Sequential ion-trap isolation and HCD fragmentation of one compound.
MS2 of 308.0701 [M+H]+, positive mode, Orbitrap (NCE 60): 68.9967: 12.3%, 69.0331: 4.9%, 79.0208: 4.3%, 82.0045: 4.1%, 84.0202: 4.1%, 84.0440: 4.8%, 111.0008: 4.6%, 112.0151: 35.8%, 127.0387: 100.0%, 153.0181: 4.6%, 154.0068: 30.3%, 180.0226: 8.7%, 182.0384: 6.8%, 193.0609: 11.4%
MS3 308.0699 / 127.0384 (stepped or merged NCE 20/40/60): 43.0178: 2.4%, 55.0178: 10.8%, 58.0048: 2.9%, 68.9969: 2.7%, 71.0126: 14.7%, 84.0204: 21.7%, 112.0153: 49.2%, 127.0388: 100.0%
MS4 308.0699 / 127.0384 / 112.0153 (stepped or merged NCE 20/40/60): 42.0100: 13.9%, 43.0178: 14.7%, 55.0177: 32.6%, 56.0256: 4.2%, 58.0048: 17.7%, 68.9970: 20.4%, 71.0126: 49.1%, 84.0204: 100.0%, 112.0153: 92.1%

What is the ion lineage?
C13H14N3O4S+, minus C7H7N3OS gives C6H7O3+, minus CH3 gives C5H4O3+
{"formula": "C13H13N3O4S", "smiles": "COc1coc(C(=O)Nc2nnc(C3CCC3)s2)cc1=O"}
